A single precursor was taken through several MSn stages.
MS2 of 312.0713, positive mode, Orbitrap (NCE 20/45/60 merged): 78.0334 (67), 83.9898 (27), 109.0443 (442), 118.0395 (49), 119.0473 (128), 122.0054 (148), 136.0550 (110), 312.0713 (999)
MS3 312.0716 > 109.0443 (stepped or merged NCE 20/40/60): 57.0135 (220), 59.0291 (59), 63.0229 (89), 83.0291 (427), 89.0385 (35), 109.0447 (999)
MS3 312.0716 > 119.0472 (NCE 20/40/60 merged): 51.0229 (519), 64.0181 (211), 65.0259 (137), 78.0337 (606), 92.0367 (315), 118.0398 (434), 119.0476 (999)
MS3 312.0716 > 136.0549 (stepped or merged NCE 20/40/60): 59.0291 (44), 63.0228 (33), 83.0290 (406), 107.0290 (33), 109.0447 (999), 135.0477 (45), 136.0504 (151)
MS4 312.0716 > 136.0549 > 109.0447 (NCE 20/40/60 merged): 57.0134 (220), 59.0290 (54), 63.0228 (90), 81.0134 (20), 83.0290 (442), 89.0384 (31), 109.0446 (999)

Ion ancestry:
C15H11FN5S+ -(C8H5N5S)-> C7H6F+
{"adduct": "[M+H]+", "formula": "C15H10FN5S", "smiles": "Fc1ccccc1Cc1nnc2sc(-c3cccnc3)nn12"}
